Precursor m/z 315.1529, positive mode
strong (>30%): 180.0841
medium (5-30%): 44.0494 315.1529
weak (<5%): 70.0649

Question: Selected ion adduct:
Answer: [M+H]+
Question: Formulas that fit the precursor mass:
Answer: C18H22N2OS (+1.1 ppm), C17H24ClFO2 (+2.3 ppm), C8H20F2N8OS (+2.4 ppm), C15H20F2N2O3 (+4.5 ppm), C23H19F (-4.6 ppm); 19 CHNOPSFCl formulas within 5 ppm
Question: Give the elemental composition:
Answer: C18H22N2OS
Question: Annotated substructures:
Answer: amide; tertiary amine; benzene ring; piperidine; thiophene
Question: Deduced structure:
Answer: C1CN(CC(=O)Nc2ccccc2C)CCC1c1cccs1
Question: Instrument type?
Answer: Orbitrap ID-X
Question: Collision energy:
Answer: NCE 30
